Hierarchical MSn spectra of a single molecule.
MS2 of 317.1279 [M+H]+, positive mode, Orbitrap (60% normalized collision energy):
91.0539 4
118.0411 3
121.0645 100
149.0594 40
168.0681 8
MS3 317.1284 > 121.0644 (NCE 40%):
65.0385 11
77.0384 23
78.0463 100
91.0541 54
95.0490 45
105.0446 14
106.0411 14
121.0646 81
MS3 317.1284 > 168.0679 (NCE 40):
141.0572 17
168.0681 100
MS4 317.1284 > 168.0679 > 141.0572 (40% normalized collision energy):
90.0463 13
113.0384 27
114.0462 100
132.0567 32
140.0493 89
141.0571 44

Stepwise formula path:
C20H17N2O2+ -(C12H8N2O)-> C8H9O+
C20H17N2O2+ -(C9H9O2)-> C11H8N2+ -(CHN)-> C10H7N+
formula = C20H16N2O2
smiles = CC(=O)Oc1ccc(Cn2cnc3cc4ccccc4cc32)cc1
